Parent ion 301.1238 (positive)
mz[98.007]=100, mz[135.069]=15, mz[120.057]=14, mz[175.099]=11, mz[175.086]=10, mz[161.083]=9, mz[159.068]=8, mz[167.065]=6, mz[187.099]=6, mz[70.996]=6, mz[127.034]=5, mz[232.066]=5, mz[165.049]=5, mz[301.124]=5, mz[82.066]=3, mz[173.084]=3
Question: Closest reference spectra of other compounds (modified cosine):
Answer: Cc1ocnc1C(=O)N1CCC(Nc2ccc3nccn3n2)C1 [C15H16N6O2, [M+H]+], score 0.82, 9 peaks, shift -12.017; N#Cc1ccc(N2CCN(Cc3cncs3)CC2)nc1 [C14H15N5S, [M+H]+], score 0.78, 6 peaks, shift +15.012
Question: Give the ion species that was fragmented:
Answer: [M+H]+
Question: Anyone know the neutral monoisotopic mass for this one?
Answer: 300.1157
Question: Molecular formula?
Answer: C14H16N6S
Question: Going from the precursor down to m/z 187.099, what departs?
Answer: C4H6N2S
Question: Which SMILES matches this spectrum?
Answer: c1cn2nc(NC3CCN(Cc4cscn4)C3)ccc2n1
Question: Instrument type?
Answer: Bruker timsTOF Pro 2
Question: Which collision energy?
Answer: 40 eV
Question: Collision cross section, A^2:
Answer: 166.7
